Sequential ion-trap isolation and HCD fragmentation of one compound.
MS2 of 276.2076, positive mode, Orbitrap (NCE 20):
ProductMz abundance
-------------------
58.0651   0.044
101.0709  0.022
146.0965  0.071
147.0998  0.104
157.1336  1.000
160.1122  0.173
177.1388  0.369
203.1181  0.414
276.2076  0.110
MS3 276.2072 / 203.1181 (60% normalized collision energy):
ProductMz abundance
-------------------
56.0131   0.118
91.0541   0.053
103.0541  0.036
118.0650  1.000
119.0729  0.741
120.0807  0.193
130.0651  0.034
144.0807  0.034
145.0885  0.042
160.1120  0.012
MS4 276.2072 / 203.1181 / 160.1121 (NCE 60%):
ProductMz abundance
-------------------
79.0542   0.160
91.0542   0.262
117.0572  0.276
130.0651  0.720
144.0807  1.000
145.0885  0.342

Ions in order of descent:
C16H26N3O+, minus C4H11N gives C12H15N2O+, minus CHNO gives C11H14N+
Which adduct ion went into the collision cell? [M+H]+. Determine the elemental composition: C16H25N3O. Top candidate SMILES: CCC(C)NC(=O)NCC(C)N1CCc2ccccc21.
